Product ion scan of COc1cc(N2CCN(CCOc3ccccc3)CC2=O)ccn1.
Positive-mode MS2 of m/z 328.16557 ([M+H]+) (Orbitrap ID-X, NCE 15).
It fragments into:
# mz,intensity
151.08664,3
163.08661,17
165.10229,3
182.12875,7
206.12885,11
234.12422,2
300.17084,100
328.16544,89
